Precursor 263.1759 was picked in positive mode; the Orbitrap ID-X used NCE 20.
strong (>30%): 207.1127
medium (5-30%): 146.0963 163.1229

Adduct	[M+H]+
Formula	C15H22N2O2
Fragments	207.1127 C11H15N2O2+, 163.1229 C10H15N2+, 146.0963 C10H12N+
Neutral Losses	C4H8 (butene) to 207.1127; C5H8O2 (a Boc group, as isobutene + CO2) to 163.1229
Smiles	CC(C)(C)OC(=O)NC1CNCC1c1ccccc1
